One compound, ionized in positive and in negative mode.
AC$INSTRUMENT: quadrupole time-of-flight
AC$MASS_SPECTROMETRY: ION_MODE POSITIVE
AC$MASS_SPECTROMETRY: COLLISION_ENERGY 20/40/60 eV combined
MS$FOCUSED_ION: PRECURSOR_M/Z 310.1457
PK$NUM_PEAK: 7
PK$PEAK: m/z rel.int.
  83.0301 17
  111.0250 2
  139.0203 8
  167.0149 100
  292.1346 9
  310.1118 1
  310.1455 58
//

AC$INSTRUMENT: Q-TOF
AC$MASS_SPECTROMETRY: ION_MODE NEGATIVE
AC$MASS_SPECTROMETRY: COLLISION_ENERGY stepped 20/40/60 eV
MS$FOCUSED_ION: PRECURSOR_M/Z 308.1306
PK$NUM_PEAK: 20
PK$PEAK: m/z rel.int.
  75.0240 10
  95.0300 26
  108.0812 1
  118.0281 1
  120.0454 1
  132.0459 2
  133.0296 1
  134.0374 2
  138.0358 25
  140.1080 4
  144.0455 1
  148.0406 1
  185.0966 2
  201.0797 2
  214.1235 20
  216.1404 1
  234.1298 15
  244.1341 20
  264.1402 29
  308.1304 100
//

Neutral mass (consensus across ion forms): 309.1384 from 310.1457 as [M+H]+; 309.1379 from 308.1306 as [M-H]-
What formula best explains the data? C16H20FNO4
Formula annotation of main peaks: from the [M-H]- precursor, 264.1402 C15H19FNO2-, 244.1341 C15H18NO2-, 214.1235 C14H16NO-, 138.0358 C7H5FNO-, 95.0300 C6H4F-
Molecular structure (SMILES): CCCC1(CO)CCN(C(=O)c2ccc(C(=O)O)cc2F)C1
Give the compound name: 3-fluoro-4-[3-(hydroxymethyl)-3-propylpyrrolidine-1-carbonyl]benzoic acid
